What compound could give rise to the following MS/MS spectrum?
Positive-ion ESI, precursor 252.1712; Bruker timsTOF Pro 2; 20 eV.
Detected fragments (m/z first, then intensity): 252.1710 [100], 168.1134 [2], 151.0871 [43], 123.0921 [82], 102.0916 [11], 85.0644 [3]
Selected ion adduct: [M+H]+
Give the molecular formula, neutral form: C13H21N3O2
Which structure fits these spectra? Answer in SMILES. Cc1nn(C)c(C)c1CC(=O)NCC1CCCO1
